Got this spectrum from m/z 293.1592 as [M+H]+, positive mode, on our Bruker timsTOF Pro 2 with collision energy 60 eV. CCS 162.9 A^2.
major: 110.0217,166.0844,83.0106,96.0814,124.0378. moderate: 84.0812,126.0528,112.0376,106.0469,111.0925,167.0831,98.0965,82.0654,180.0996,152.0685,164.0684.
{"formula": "C12H19F3N4O", "smiles": "Cc1noc(CN2CCN(CC(F)(F)F)CC2(C)C)n1"}
